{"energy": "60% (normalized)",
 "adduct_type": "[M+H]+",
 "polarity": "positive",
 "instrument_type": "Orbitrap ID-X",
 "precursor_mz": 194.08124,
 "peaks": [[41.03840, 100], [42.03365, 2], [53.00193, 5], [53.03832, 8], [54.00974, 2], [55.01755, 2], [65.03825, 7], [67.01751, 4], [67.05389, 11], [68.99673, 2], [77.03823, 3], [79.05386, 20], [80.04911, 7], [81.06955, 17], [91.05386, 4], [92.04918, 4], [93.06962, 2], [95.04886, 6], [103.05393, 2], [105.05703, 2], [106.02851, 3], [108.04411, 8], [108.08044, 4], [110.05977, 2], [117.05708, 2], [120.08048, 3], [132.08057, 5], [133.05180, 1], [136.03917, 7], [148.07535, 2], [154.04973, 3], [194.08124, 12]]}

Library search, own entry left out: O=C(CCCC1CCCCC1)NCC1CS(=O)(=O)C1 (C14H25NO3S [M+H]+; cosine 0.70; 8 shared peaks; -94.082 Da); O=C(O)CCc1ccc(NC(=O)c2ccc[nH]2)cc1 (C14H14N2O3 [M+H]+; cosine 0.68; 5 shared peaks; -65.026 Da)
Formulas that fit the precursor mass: C10H11NO3 (+0.4 ppm), C8H13F2NS (+1.5 ppm), C5H12ClN5O (+4.8 ppm)
Formula: C10H11NO3
Identify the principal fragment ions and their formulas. 108.04411 C6H6NO+; 80.04911 C5H6N+; 41.03840 C3H5+
Give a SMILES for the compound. Cc1cc(=O)c(C(=O)O)cn1C1CC1
